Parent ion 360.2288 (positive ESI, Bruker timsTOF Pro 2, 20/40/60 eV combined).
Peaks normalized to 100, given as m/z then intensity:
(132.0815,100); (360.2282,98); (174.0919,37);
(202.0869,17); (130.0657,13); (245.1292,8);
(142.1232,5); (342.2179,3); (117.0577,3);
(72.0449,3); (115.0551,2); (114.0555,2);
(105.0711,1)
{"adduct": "[M+H]+", "neutral_mass": "359.2209", "precursor_ion": "C20H30N3O3+", "formula": "C20H29N3O3", "smiles": "CC(=O)N1Cc2ccccc2CC1C(=O)NCCN1CCOC(C)(C)C1"}
